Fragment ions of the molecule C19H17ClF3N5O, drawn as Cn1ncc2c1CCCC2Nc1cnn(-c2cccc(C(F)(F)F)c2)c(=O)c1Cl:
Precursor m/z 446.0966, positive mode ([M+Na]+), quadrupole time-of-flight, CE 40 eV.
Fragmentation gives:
peak_list <- data.frame(mz = c(135.092, 329.086),
  intensity = c(100, 5),
  assignment = c("C8H11N2+", NA))
